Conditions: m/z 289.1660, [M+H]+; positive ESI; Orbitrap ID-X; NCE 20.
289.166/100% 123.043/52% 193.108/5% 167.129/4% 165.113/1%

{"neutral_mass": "288.1586", "formula": "C15H20N4O2", "fragments": "193.108 C9H13N4O+; 167.129 C8H15N4+; 123.043 C7H7O2+", "groups": "amide; piperazine; furan; imidazole", "smiles": "Cc1cc(C(=O)N2CCN(c3nccn3C)CC2)c(C)o1"}
